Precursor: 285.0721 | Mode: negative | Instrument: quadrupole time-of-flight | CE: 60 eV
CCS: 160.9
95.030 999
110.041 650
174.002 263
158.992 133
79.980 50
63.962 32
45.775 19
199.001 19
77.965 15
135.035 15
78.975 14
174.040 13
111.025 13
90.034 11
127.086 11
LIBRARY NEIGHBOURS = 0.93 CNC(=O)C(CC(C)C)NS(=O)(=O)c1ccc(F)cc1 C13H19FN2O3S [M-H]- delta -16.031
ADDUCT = [M-H]-
NEUTRAL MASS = 286.0787
CANDIDATE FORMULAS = C12H15FN2O3S (+2.2 ppm), C7H19ClN6S2 (-2.6 ppm), C15H11F5 (+4.5 ppm), C7H16ClFN6OS (+5.2 ppm); 43 CHNOPSFCl formulas within 10 ppm
FORMULA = C12H15FN2O3S
PRECURSOR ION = C12H14FN2O3S-
FRAGMENTS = 158.992 C6H4FO2S-; 95.030 C6H4F-; 79.980 H2NO2S-; 63.962 O2S-
RDBE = 6
SMILES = O=C1NCCCCC1NS(=O)(=O)c1ccc(F)cc1
